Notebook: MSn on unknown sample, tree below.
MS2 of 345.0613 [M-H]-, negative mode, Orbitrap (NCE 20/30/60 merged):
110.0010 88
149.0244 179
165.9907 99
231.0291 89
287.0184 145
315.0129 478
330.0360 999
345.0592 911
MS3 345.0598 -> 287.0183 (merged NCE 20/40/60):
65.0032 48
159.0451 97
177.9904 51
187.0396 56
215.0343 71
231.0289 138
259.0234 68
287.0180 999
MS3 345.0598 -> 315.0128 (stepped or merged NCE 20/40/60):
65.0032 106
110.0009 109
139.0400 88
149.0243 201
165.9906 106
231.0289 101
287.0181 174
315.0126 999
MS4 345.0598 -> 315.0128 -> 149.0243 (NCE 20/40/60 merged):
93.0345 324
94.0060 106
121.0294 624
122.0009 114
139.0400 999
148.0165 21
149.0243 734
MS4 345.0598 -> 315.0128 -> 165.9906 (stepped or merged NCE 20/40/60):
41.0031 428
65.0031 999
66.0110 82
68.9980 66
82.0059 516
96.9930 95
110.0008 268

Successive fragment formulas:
C17H13O8- -(C3H6O)-> C14H7O7-
C17H13O8- -(C2H6)-> C15H7O8-
- Determine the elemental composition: C17H14O8
- Classification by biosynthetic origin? Shikimates and Phenylpropanoids > Flavonoids > Flavonols
- What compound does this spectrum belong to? Axillarin
- Assigned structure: COc1c(O)cc2oc(-c3ccc(O)c(O)c3)c(OC)c(=O)c2c1O
- Family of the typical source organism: Asteraceae
